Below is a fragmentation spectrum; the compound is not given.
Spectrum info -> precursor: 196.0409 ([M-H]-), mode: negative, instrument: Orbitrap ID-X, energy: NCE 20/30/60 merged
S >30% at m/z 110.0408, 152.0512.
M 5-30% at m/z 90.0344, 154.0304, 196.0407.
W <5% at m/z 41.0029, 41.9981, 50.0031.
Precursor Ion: C9H7FNO3-
Formula: C9H8FNO3
Smiles: CC(=O)Nc1cc(F)ccc1C(=O)O
Name: 2-Acetamido-4-fluorobenzoic acid
